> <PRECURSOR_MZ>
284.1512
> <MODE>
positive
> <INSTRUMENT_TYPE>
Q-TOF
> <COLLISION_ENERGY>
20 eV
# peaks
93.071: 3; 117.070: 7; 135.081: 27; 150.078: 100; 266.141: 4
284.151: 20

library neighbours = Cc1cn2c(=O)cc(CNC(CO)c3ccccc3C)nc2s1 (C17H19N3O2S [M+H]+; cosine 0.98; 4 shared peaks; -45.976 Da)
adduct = [M+H]+
formula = C15H17N5O
fragments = 266.141 C15H16N5+, 150.078 C6H8N5+, 135.081 C9H11O+, 117.070 C9H9+
neutral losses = H2O (water) to 266.141
smiles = Cc1ccccc1C(CO)Nc1ncnc2c1ncn2C
